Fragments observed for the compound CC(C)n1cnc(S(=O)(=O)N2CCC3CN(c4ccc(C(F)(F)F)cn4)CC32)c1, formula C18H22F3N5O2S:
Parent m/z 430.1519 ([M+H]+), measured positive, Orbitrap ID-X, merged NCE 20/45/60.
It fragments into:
x = np.array([70.0648, 82.0648, 94.0648, 95.0726, 96.0805, 149.0013, 157.0428, 163.0475, 175.0479, 191.0483, 213.0636, 221.0886, 238.1151, 239.0789, 241.0946, 256.1057, 268.1115, 368.0982, 410.1450, 430.1513])
intensity = np.array([4, 25, 11, 20, 3, 5, 4, 3, 8, 10, 4, 3, 10, 2, 5, 12, 3, 10, 9, 100])
